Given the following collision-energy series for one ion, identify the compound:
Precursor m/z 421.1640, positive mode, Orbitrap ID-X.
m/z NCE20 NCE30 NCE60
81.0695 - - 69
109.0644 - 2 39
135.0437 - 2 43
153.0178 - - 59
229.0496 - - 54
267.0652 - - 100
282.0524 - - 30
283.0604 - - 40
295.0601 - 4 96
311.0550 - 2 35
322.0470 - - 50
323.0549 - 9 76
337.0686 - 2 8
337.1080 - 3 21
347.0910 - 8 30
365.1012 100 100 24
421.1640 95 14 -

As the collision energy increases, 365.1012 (C21H17O6+) gives way to 267.0652 (C16H11O4+) as the dominant ion.
adduct	[M+H]+
fragments	365.1012 C21H17O6+; 347.0910 C21H15O5+; 337.1080 C20H17O5+; 323.0549 C18H11O6+; 322.0470 C18H10O6+; 311.0550 C17H11O6+; 295.0601 C17H11O5+; 283.0604 C16H11O5+
formula	C25H24O6
class	Phenylpropanoids and polyketides / Flavonoids
np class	Shikimates and Phenylpropanoids; Flavonoids; Flavones
name	Kuwanon A
smiles	CC(C)=CCc1c(-c2ccc(O)c3c2OC(C)(C)C=C3)oc2cc(O)cc(O)c2c1=O
main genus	Morus
